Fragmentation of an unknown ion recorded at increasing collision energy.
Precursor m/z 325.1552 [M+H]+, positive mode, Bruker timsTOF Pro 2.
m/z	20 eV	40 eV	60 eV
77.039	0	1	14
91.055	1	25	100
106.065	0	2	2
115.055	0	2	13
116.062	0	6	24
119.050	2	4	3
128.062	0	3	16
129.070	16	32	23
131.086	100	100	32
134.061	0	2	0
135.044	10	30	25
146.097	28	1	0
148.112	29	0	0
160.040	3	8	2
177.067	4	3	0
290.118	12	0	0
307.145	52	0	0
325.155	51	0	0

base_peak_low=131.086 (C10H11+); base_peak_high=91.055 (C7H7+)
- Note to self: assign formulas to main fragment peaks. 307.145 C19H19N2O2+, 290.118 C19H16NO2+, 148.112 C10H14N+, 146.097 C10H12N+, 135.044 C8H7O2+, 131.086 C10H11+, 129.070 C10H9+, 128.062 C10H8+
- Formula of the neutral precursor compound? C19H20N2O3
- In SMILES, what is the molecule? O=C(NCc1cccc(C(=O)O)c1)NCC1CCc2ccccc21
- Proper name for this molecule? 3-[({[(2,3-dihydro-1H-inden-1-yl)methyl]carbamoyl}amino)methyl]benzoic acid
